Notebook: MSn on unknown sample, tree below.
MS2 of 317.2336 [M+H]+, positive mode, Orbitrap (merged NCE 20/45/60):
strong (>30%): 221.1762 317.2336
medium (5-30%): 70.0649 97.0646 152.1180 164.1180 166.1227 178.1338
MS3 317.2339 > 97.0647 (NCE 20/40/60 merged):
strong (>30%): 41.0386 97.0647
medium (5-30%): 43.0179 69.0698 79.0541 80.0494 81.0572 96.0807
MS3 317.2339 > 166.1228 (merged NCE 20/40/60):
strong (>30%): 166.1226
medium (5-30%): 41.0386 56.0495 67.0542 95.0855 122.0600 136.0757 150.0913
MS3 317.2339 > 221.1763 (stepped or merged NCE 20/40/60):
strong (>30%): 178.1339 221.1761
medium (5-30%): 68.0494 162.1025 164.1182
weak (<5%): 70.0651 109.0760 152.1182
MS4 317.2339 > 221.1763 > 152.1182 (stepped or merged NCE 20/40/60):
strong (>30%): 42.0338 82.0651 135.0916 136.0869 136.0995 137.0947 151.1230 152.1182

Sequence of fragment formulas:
C18H29N4O+ -(C12H20N4)-> C6H9O+
C18H29N4O+ -(C8H13N3)-> C10H16NO+
C18H29N4O+ -(C6H8O)-> C12H21N4+ -(C4H7N)-> C8H14N3+
{"formula": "C18H28N4O", "smiles": "Cc1cc(N2CCN(C(=O)C3CC3(C)C)CC2)nc(C(C)C)n1"}
